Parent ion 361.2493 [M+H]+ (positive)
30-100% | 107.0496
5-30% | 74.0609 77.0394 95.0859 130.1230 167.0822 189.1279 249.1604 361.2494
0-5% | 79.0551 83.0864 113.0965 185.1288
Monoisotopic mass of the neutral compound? 360.2413. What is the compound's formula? C21H32N2O3. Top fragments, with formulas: 189.1279 C13H17O+; 130.1230 C7H16NO+; 107.0496 C7H7O+. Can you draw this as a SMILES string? c1cc(CNC(=O)NC2CCOC(C)(C)C2)ccc1OC1CCCCC1. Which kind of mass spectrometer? Bruker timsTOF Pro 2. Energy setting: stepped 20/40/60 eV. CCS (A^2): 196.2.
